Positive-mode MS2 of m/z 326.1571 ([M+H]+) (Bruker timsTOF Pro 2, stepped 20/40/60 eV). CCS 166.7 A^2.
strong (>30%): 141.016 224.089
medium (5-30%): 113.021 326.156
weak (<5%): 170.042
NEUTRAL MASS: 325.1489
CANDIDATE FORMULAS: C20H23NOS (-0.7 ppm), C17H21F2NO3 (+2.7 ppm), C9H20FN7O5 (-3.6 ppm), C15H21ClFN5 (+8.8 ppm), C12H20ClN9 (-9.8 ppm); 32 CHNOPSFCl formulas within 10 ppm
FORMULA: C17H21F2NO3
PRECURSOR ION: C17H22F2NO3+
FRAGMENTS: 224.089 C12H12F2NO+; 170.042 C8H6F2NO+; 141.016 C7H3F2O+; 113.021 C6H3F2+
SMILES: O=C(c1cccc(F)c1F)N1CCC(OCC2CCOC2)CC1
NAME: 1-(2,3-difluorobenzoyl)-4-[(oxolan-3-yl)methoxy]piperidine
